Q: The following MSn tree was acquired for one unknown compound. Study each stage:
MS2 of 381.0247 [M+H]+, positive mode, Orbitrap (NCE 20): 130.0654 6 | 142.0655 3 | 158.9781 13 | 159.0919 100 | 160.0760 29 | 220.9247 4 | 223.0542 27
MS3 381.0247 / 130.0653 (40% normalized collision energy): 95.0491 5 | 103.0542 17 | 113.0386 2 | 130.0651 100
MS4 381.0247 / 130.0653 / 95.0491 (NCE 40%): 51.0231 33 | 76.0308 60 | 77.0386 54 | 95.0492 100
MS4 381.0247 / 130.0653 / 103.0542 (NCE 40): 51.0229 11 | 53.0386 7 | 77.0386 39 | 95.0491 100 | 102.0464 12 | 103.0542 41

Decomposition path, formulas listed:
C15H14ClN4O2S2+, minus C6H6ClN3O2S2 gives C9H8N+, minus CHN gives C8H7+
Predicted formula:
C15H13ClN4O2S2
Deduced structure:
NCCc1cn(S(=O)(=O)c2c(Cl)nc3sccn23)c2ccccc12
